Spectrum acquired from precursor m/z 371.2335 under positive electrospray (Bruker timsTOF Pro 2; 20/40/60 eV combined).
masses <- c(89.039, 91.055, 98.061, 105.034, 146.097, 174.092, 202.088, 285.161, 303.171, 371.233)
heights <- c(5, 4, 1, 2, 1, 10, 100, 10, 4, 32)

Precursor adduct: [M+H]+. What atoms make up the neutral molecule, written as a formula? C22H30N2O3. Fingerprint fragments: 91.055 = benzyl/tropylium. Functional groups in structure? amide, lactam, benzene ring, piperidine. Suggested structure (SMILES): O=C1CCCN1Cc1ccc(C(=O)N2CCC(OC3CCCC3)CC2)cc1. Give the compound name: 1-({4-[4-(cyclopentyloxy)piperidine-1-carbonyl]phenyl}methyl)pyrrolidin-2-one.
